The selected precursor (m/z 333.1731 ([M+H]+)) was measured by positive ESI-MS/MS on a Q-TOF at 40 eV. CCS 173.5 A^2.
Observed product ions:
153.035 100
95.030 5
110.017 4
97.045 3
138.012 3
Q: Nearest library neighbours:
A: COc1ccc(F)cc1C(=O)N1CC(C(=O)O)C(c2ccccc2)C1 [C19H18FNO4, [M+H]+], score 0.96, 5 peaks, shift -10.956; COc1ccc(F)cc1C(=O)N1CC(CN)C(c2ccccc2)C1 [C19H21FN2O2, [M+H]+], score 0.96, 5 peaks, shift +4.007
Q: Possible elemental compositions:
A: C17H21FN4O2 (+2.9 ppm), C13H26F2O7 (+3.5 ppm), C17H30ClO2P (-4.1 ppm); 39 CHNOPSFCl formulas within 10 ppm
Q: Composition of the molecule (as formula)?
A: C17H21FN4O2
Q: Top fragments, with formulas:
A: 153.035 C8H6FO2+; 95.030 C6H4F+
Q: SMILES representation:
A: CCn1cnnc1C1CCN(C(=O)c2cc(F)ccc2OC)CC1
